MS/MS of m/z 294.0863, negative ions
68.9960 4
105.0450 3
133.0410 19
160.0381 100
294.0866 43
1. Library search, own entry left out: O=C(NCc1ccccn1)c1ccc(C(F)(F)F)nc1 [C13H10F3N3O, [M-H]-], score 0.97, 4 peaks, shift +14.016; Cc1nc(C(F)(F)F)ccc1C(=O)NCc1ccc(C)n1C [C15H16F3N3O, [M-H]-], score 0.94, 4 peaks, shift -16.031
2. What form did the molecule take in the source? [M-H]-
3. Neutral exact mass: 295.0932
4. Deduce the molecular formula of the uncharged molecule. C14H12F3N3O
5. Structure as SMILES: Cc1nc(C(F)(F)F)ccc1C(=O)NCc1ccccn1
6. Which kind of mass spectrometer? Bruker timsTOF Pro 2
7. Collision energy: stepped 20/40/60 eV
8. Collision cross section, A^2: 165.7
